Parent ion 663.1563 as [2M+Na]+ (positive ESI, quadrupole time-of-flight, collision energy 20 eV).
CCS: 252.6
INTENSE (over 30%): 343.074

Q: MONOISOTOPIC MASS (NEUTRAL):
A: 320.0831
Q: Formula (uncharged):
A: C15H16N2O4S
Q: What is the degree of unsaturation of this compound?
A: 9
